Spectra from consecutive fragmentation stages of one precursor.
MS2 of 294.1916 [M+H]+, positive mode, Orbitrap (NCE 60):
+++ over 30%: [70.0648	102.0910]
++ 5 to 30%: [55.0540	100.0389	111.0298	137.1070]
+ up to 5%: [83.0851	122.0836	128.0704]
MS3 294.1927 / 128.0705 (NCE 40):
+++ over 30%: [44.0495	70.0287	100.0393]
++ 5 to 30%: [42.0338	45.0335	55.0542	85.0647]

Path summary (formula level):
C14H24N5O2+, minus C8H14N4 gives C6H10NO2+
1. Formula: C14H23N5O2
2. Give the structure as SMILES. COC1CCN(C(=O)Nc2ncn(C3CCCCC3)n2)C1
